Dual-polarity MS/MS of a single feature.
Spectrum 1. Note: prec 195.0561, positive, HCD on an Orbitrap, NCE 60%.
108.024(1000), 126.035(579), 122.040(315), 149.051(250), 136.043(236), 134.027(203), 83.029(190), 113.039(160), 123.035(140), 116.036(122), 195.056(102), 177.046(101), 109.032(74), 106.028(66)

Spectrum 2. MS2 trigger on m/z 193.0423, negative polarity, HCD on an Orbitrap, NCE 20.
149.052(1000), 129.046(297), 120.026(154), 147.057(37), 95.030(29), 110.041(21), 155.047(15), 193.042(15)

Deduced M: 194.0488 from 195.0561 as [M+H]+, 194.0496 from 193.0423 as [M-H]-.
1. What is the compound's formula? C9H7FN2O2
2. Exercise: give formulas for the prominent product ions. from the [M+H]+ precursor, 177.046 C9H6FN2O+, 149.051 C8H6FN2+, 136.043 C7H5FN2+, 134.027 C7H3FN2+, 116.036 C7H4N2+
3. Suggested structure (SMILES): Cn1ncc2ccc(F)c(C(=O)O)c21
